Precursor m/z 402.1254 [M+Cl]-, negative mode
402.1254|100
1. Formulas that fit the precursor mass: C20H22ClN5 (-1.0 ppm), C17H25N3O4S (-1.6 ppm), C17H28ClF2NOS (+3.2 ppm), C13H18F5N7 (+4.4 ppm); 37 CHNOPSFCl formulas within 5 ppm
2. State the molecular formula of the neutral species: C17H25N3O4S
3. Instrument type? Orbitrap ID-X
4. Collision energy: 15% (normalized)
